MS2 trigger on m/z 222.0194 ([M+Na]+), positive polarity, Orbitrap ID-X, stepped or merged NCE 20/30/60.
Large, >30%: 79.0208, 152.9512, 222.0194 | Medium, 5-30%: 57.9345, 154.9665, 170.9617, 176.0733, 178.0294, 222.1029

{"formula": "C8H9NO3S", "fragments": "178.0294 C7H9NNaOS+, 154.9665 C5HNO3S+", "groups": "carboxylic acid; thiazole", "smiles": "OC(=O)c1csc(C2CCCO2)n1", "name": "2-(oxolan-2-yl)-1,3-thiazole-4-carboxylic acid"}
